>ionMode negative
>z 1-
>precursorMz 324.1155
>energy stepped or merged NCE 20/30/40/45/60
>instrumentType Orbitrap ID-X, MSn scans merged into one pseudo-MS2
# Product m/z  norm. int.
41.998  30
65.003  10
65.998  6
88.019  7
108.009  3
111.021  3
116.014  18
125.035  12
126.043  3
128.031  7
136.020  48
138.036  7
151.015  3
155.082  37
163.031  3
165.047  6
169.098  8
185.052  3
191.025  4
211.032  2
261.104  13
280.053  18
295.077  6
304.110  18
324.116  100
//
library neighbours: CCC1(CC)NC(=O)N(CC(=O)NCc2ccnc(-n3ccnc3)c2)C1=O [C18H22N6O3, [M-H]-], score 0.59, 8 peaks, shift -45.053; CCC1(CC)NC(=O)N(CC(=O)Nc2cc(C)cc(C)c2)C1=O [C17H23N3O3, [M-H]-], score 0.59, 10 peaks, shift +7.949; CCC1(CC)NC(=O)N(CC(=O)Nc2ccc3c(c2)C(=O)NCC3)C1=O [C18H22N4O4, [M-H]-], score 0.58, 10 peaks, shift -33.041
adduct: [M-H]-
formula: C15H17F2N3O3
fragments: 155.082 C7H11N2O2-; 136.020 C7H3FNO-; 41.998 CNO-
smiles: CCC1(CC)NC(=O)N(CC(=O)Nc2ccc(F)cc2F)C1=O
